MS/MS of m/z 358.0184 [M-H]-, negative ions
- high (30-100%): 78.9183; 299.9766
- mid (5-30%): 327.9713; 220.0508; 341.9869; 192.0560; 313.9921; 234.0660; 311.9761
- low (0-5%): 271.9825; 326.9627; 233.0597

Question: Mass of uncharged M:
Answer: 359.0269
Question: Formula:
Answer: C16H14BrN3O2
Question: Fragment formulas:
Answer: 327.9713 C14H7BrN3O2-; 299.9766 C13H7BrN3O-; 78.9183 Br-
Question: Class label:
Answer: Organoheterocyclic compounds > Diazanaphthalenes > Benzodiazines
Question: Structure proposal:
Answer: COc1cc2ncnc(Nc3cccc(Br)c3)c2cc1OC
Question: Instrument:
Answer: Orbitrap ID-X
Question: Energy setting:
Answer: NCE 60
